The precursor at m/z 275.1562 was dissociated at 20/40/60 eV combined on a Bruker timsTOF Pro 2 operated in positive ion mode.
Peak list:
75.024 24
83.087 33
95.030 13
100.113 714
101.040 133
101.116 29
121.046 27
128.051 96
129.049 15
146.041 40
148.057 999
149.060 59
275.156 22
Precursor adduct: [M+H]+. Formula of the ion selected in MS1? C16H20FN2O+. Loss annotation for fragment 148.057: C7H13NO. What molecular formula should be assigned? C16H19FN2O. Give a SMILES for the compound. CC(C)C1(NC(=O)Cc2c[nH]c3cc(F)ccc23)CC1. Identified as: 2-(6-fluoro-1H-indol-3-yl)-N-[1-(propan-2-yl)cyclopropyl]acetamide.
